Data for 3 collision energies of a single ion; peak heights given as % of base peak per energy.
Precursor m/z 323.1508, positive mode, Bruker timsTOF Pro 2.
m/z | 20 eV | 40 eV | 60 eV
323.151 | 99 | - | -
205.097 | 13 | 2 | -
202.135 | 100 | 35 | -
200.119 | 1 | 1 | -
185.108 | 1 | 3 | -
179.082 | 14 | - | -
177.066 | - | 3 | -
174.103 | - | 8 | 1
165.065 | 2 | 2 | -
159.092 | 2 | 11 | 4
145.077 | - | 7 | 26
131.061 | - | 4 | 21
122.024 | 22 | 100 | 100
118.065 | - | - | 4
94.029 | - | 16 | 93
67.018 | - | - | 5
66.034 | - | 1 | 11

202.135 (C12H16N3+) is most intense at low collision energy but is overtaken by 122.024 (C6H4NO2+) at high collision energy.
Q: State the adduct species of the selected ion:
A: [M+H]+
Q: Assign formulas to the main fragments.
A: 205.097 C11H13N2O2+, 202.135 C12H16N3+, 179.082 C9H11N2O2+, 159.092 C10H11N2+, 145.077 C9H9N2+, 131.061 C8H7N2+, 122.024 C6H4NO2+, 94.029 C5H4NO+
Q: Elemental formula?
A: C18H18N4O2
Q: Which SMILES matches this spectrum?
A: N#Cc1ccccc1N1CCCN(C(=O)c2cccnc2O)CC1
Q: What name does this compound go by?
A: 2-[4-(2-hydroxypyridine-3-carbonyl)-1,4-diazepan-1-yl]benzonitrile
